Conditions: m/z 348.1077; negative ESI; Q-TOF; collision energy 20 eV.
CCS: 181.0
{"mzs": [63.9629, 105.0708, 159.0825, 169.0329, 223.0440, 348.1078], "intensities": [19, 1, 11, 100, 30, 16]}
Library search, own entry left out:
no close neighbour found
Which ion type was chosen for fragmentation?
[M-H]-
Q: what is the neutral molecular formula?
C18H20FNO3S
Fragmentation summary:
223.0440 C11H11O3S-; 169.0329 C8H9O2S-; 63.9629 O2S-
The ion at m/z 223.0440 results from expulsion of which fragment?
C7H8FN
Annotation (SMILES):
Cc1cccc(CS(=O)(=O)CCC(=O)Nc2cc(C)ccc2F)c1
